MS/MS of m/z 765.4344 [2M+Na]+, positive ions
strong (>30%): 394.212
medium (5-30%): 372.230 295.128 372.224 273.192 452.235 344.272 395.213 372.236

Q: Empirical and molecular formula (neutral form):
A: C21H29N3O3
Q: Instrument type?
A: Bruker timsTOF Pro 2
Q: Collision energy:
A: 40 eV
Q: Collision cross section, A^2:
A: 269.3
